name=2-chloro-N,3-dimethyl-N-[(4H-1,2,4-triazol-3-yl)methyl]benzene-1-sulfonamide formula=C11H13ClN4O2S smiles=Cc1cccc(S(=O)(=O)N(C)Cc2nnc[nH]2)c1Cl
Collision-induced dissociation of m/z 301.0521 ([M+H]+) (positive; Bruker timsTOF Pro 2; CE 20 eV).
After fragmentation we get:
301.0525 100 C11H14ClN4O2S+
220.0197 63 C8H11ClNO2S+
188.9776 25 C7H6ClO2S+
175.0287 19 C4H7N4O2S+
82.0407 14 C3H4N3+
232.0200 11 C9H11ClNO2S+
111.0671 10 C4H7N4+
270.0103 7 C10H9ClN3O2S+
125.0157 6 C7H6Cl+
258.0106 6
83.0481 5
206.0486 4
